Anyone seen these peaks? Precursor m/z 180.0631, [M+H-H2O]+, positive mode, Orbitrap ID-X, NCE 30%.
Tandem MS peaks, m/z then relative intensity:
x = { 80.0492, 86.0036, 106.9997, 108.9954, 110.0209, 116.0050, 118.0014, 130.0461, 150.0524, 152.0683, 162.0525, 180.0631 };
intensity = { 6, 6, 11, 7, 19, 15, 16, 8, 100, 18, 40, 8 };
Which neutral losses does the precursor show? H2O (water) to 162.0525, CH2O (formaldehyde) to 150.0524
So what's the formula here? C7H10F3NO2
Translate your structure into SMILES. O=C(O)C1CCN(CC(F)(F)F)C1
